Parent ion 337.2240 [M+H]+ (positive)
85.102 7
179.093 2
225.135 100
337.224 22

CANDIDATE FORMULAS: C10H28N10OS (-0.3 ppm), C17H28N4O3 (+1.7 ppm), C17H31ClF2N2 (+7.0 ppm), C13H24N10O (+9.7 ppm), C17H33FO3S (+9.8 ppm); 19 CHNOPSFCl formulas within 10 ppm
FORMULA: C17H28N4O3
GROUPS: ester, amide, piperidine
SMILES: CCOC(=O)c1nc(C2CCN(C(=O)C(C)C(C)(C)C)CC2)n[nH]1
INSTRUMENT: Bruker timsTOF Pro 2
COLLISION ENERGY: 20 eV
CCS: 186.1
